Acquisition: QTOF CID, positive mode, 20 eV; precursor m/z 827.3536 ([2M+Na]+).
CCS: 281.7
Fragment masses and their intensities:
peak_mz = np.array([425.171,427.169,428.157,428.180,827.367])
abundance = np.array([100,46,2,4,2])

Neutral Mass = 402.1823
Formula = C21H27ClN4O2
Fragments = 425.171 C21H27ClN4NaO2+
